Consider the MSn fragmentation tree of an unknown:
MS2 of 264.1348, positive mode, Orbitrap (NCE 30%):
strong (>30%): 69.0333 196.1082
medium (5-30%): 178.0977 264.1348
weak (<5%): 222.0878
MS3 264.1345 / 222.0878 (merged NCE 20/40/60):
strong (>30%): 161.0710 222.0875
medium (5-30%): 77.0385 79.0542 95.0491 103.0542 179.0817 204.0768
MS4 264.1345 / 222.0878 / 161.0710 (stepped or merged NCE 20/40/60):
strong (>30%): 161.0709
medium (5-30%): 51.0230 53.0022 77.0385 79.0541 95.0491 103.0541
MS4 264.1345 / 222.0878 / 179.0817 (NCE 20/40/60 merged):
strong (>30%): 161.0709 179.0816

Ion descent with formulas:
C13H18N3O3+, minus C3H6 gives C10H12N3O3+, minus CH3NO2 gives C9H9N2O+
C13H18N3O3+, minus C3H6 gives C10H12N3O3+, minus CHNO gives C9H11N2O2+
Ionized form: [M+H]+. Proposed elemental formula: C13H17N3O3. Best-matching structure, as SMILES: C1CN(C(=O)C2CC2)CCC1c1cc(C(=O)O)n[nH]1.
